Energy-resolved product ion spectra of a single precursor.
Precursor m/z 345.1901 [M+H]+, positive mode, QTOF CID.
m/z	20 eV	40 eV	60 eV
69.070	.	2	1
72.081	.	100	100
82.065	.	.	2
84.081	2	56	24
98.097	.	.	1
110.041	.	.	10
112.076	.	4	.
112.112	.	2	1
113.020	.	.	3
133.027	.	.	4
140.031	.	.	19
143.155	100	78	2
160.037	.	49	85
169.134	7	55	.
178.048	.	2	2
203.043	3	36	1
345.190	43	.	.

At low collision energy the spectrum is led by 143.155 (C8H19N2+); at high energy, 72.081 (C4H10N+) takes over.
fragments: 203.043 C8H6F3N2O+; 169.134 C9H17N2O+; 160.037 C7H5F3N+; 143.155 C8H19N2+; 84.081 C5H10N+; 72.081 C4H10N+
formula: C16H23F3N4O
smiles: CCN(C)CC1CCN(C(=O)NCc2cccc(C(F)(F)F)n2)C1
